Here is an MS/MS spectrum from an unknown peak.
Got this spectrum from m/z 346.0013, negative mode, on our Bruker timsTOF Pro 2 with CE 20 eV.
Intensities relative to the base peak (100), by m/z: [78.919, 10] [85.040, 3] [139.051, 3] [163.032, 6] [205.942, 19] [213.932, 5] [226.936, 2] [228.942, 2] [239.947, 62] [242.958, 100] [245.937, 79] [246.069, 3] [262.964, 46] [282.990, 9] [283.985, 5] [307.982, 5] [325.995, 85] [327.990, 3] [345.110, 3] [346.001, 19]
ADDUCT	[M-H]-
NEUTRAL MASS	347.0081
PRECURSOR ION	C12H11BrF2N3O2-
FRAGMENTS	325.995 C12H10BrFN3O2-; 307.982 C12H8BrFN3O-; 262.964 C8H6BrF2N2O-; 245.937 C8H3BrF2NO-; 242.958 C8H5BrFN2O-; 239.947 C9H4BrFNO-; 205.942 C6H3BrF2N-; 78.919 Br-
NEUTRAL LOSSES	FH (hydrogen fluoride) to 325.995
DIAGNOSTIC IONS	78.919 = bromide
FORMULA	C12H12BrF2N3O2
RDBE	7
GROUPS	amide, lactam, aniline nitrogen, benzene ring, piperazine, aryl fluoride, aryl bromide
NAME	4-{2-[(5-bromo-2,4-difluorophenyl)amino]acetyl}piperazin-2-one
SMILES	O=C1CN(C(=O)CNc2cc(Br)c(F)cc2F)CCN1
